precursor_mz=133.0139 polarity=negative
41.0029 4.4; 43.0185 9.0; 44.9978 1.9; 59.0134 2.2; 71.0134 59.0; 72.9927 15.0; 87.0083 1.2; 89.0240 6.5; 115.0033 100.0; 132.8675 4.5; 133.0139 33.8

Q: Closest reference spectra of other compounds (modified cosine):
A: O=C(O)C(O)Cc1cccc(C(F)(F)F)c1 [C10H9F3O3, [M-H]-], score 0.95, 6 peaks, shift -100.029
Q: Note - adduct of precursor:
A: [M-H]-
Q: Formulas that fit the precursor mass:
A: C4H6O5 (-2.6 ppm)
Q: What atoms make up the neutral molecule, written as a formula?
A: C4H6O5
Q: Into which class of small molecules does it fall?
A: Beta hydroxy acids and derivatives
Q: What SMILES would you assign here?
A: O=C(O)CC(O)C(=O)O
Q: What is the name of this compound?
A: malic acid
Q: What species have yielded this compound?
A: Vaccinium macrocarpon, Caenorhabditis elegans and 24 more
Q: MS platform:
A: Orbitrap ID-X
Q: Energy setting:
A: NCE 20/30/60 merged
